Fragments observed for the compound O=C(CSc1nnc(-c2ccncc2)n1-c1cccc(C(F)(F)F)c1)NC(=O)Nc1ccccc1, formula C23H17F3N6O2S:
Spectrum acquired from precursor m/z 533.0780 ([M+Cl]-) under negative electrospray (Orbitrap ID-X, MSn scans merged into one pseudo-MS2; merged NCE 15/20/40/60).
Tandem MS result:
mz 41.9983 intensity 109 CNO-; mz 57.9752 intensity 346 CNS-; mz 114.9967 intensity 192; mz 145.0263 intensity 363
mz 160.0620 intensity 116; mz 185.0321 intensity 249; mz 321.0410 intensity 105; mz 378.0627 intensity 999
